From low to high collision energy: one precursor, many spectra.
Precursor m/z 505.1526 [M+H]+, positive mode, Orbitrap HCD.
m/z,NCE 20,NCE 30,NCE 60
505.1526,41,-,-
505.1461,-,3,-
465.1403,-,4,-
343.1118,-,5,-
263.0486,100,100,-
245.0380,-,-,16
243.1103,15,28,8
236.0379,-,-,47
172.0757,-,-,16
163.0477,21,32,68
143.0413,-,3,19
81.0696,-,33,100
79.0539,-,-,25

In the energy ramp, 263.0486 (C12H11N2O3S+) starts as the base peak and 81.0696 (C6H9+) ends as it.
- Note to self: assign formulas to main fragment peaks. 263.0486 C12H11N2O3S+; 245.0380 C12H9N2O2S+; 243.1103 C12H14F3N2+; 163.0477 C6H6F3N2+; 143.0413 C6H5F2N2+; 81.0696 C6H9+; 79.0539 C6H7+
- Determine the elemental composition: C24H23F3N4O3S
- SMILES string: NC(=O)c1cc(-c2ccc(S(=O)(=O)C3CCC(Nc4ccc(C(F)(F)F)cn4)CC3)cc2)ccn1
- What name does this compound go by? CCR6 inhibitor 1
